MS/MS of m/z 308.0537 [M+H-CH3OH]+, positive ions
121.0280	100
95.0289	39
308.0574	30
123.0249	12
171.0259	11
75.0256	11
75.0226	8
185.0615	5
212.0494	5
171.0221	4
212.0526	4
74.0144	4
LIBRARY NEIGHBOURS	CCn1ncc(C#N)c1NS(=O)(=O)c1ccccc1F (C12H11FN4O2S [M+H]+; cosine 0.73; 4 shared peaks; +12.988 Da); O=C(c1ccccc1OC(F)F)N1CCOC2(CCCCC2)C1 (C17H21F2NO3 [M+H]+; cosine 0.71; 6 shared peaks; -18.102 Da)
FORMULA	C16H12F3NO4
SMILES	COC(=O)c1cc(NC(=O)c2ccccc2OC(F)F)ccc1F
INSTRUMENT	Bruker timsTOF Pro 2
COLLISION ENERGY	20/40/60 eV combined
CCS	161.4
